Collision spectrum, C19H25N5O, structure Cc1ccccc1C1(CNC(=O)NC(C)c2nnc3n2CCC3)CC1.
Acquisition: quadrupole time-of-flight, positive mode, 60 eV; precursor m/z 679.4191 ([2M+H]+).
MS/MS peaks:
ABUNDANT [30-100%] | 110.072, 153.114, 179.094
LESS ABUNDANT [5-30%] | 136.087, 340.214
